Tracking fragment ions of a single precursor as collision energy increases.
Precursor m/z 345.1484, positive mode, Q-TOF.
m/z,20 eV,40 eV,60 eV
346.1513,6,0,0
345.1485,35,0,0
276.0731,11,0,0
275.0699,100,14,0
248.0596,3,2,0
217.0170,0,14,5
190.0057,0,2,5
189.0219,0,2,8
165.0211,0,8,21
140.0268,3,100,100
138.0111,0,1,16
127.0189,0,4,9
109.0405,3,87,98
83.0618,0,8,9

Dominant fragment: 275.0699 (C13H12ClN4O+) at low energy, 140.0268 (C7H7ClN+) at high energy.
ADDUCT	[M+H]+
FRAGMENTS	275.0699 C13H12ClN4O+; 217.0170 C11H6ClN2O+; 165.0211 C8H6ClN2+; 140.0268 C7H7ClN+; 138.0111 C7H5ClN+; 109.0405 C5H5N2O+
FORMULA	C18H21ClN4O
SMILES	CCC(CC)n1ncc(C(=O)Nc2ccc(CC#N)cc2Cl)c1C
